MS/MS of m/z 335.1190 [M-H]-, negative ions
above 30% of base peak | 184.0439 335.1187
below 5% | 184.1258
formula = C15H20N4O3S
rdbe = 8
name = 2-ethyl-N-{[5-(oxolan-3-yl)-4H-1,2,4-triazol-3-yl]methyl}benzene-1-sulfonamide
smiles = CCc1ccccc1S(=O)(=O)NCc1nnc(C2CCOC2)[nH]1
instrument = Bruker timsTOF Pro 2
collision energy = 20 eV
ccs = 182.1
